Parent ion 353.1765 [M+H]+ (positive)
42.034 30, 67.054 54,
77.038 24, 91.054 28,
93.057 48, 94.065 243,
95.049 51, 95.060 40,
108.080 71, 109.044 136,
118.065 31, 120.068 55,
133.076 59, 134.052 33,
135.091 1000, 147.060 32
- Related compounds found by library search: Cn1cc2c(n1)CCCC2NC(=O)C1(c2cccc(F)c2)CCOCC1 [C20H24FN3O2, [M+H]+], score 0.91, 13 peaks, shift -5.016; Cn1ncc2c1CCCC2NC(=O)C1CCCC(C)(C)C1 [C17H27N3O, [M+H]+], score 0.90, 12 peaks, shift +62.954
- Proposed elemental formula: C20H21FN4O
- Give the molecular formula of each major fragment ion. 135.091 C8H11N2+, 134.052 C9H7F+, 133.076 C8H9N2+, 120.068 C7H8N2+, 109.044 C7H6F+, 108.080 C7H10N+, 95.060 C5H7N2+, 94.065 C6H8N+
- Enter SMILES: Cc1ccc(F)cc1C1(c2noc(C3CCc4cnn(C)c4C3)n2)CC1
- Instrument: Orbitrap ID-X
- CE: NCE 60%
